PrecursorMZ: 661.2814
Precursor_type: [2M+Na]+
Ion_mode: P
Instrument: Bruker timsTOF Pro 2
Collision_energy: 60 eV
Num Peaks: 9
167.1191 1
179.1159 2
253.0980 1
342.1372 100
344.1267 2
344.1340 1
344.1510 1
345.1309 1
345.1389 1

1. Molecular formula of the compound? C15H21N5OS
2. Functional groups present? morpholine; thiazole
3. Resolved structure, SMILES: CC1(C)CCc2nnc(-c3csc(N4CCOCC4)n3)n2C1
